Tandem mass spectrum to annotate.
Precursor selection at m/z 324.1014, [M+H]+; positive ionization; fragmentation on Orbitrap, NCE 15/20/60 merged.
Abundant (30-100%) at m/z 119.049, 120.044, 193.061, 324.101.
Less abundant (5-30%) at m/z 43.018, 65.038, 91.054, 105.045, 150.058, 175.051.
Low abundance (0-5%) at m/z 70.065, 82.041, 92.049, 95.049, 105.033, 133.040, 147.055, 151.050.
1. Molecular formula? C14H17N3O4S
2. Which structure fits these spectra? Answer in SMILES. Cc1ccc(-c2cc(C(=O)N3CCC(S(C)(=O)=O)C3)n[nH]2)o1
